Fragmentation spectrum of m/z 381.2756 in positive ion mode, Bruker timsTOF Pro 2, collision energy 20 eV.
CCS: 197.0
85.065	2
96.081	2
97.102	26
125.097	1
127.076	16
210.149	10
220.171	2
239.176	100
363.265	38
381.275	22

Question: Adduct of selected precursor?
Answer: [M+H]+
Question: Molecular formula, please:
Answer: C21H36N2O4
Question: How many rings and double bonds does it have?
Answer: 5
Question: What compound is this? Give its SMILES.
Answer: CCC1(C(=O)N2CCC(O)(CNC(=O)C3(CCOC)CC3)CC2)CCCC1
